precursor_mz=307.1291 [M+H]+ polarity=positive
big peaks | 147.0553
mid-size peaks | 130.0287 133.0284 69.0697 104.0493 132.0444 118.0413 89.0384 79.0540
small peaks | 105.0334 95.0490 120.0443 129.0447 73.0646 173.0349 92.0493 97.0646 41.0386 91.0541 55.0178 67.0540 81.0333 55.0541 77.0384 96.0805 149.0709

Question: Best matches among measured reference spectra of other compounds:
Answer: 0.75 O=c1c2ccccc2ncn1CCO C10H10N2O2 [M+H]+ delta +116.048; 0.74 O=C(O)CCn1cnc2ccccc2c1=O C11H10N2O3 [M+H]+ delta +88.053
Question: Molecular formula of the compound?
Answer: C15H18N2O5
Question: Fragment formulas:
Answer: 147.0553 C8H7N2O+, 133.0284 C8H5O2+, 130.0287 C8H4NO+
Question: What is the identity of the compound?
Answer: IDE1
Question: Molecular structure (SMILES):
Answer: C(CCC(=O)O)CCC(=O)NN=Cc1ccccc1C(=O)O
Question: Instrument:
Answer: Orbitrap ID-X
Question: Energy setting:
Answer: NCE 60%
